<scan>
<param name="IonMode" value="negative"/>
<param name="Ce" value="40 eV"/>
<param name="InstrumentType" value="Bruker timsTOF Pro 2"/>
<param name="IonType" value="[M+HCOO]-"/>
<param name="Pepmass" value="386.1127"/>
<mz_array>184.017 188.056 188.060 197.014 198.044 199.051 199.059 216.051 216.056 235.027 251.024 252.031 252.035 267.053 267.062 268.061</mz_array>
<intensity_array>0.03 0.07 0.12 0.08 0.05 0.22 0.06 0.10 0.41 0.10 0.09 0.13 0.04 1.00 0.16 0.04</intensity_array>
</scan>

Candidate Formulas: C12H23NO8S (+0.2 ppm), C15H20ClN3O4 (+0.8 ppm), C13H16FN5O5 (+2.8 ppm), C11H21F2N5OS2 (-3.1 ppm), C12H19F3N3O3P (+8.5 ppm); 61 CHNOPSFCl formulas within 10 ppm
Formula: C15H20ClN3O4
Precursor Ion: C16H21ClN3O6-
Fragments: 267.053 C12H12ClN2O3-, 251.024 C11H8ClN2O3-, 235.027 C11H8ClN2O2-, 199.051 C11H7N2O2-, 197.014 C8H6ClN2O2-
Groups: amide; alcohol; methoxy; pyridine; piperidine; aryl chloride
Smiles: CNC(=O)CC1(O)CCCN(C(=O)c2cnc(OC)c(Cl)c2)C1
Name: 2-[1-(5-chloro-6-methoxypyridine-3-carbonyl)-3-hydroxypiperidin-3-yl]-N-methylacetamide
